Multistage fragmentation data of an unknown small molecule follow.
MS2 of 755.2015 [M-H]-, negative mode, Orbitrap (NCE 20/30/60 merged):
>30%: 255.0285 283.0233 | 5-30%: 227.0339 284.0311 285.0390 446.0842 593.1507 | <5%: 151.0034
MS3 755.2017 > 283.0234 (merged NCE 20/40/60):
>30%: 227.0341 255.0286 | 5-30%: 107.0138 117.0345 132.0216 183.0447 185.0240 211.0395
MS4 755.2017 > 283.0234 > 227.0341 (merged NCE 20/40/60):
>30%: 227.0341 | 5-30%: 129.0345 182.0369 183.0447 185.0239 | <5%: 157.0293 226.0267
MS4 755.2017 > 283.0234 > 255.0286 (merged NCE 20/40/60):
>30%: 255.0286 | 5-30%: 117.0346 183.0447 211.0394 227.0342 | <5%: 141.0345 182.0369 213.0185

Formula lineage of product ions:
C33H39O20- -(C18H32O14)-> C15H7O6- -(C2O2)-> C13H7O4-
C33H39O20- -(C18H32O14)-> C15H7O6- -(CO)-> C14H7O5-
{"formula": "C33H40O20", "class": "Flavonoid glycosides", "smiles": "CC1OC(OC2C(Oc3c(-c4ccc(O)cc4)oc4cc(OC5OC(CO)C(O)C(O)C5O)cc(O)c4c3=O)OC(CO)C(O)C2O)C(O)C(O)C1O", "name": "Kaempferol 3-O-neohesperidoside 7-O-glucoside"}
